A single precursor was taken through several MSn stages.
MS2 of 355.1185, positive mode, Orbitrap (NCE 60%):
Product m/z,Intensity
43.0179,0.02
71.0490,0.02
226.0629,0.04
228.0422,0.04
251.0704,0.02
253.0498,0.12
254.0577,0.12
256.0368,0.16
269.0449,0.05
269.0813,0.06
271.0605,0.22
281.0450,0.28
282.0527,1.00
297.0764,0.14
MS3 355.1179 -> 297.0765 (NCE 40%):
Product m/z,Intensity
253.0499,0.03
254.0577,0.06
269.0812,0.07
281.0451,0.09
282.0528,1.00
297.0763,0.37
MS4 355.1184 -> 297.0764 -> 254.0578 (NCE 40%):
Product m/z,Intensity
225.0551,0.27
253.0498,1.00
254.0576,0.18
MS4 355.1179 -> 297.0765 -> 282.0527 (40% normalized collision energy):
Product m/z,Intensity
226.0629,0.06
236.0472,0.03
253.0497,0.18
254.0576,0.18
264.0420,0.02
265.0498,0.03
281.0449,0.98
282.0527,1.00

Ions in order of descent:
C20H19O6+ -(C3H6O)-> C17H13O5+ -(C2H3O)-> C15H10O4+
C20H19O6+ -(C3H6O)-> C17H13O5+ -(CH3)-> C16H10O5+
Adduct: [M+H]+
Formula: C20H18O6
Smiles: COc1cccc2oc3cc4c(c(O)c3c(=O)c12)C1CCCC(C)(O4)O1
Name: Chaetoxanthone B
